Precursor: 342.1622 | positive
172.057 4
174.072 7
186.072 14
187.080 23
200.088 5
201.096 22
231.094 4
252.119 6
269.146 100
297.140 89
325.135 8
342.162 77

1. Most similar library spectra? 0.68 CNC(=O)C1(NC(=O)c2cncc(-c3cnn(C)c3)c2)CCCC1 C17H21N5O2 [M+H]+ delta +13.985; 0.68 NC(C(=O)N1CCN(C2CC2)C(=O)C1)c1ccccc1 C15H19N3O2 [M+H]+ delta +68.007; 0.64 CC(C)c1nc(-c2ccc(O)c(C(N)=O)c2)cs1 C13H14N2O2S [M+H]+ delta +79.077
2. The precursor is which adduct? [M+H]+
3. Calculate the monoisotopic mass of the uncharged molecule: 341.1540
4. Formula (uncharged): C19H20FN3O2
5. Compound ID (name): N-(1-carbamoylcyclopentyl)-2-cyclopropyl-6-fluoroquinoline-4-carboxamide
6. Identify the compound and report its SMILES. NC(=O)C1(NC(=O)c2cc(C3CC3)nc3ccc(F)cc23)CCCC1
7. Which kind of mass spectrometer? Bruker timsTOF Pro 2
8. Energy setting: 20/40/60 eV combined
9. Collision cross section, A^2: 183.8
